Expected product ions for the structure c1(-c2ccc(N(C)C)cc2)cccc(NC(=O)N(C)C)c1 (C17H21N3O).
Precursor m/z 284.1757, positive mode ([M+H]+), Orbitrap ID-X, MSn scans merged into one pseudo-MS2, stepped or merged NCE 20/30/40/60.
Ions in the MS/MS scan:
30-100%: 223.087 [C14H11N2O+] 224.094 [C14H12N2O+] 239.118 [C15H15N2O+]
5-30%: 139.054 152.062 [C12H8+] 166.065 [C12H8N+] 167.073 [C12H9N+] 182.060 195.068 [C13H9NO+] 209.071 284.176 [C17H22N3O+]
0-5%: 140.049
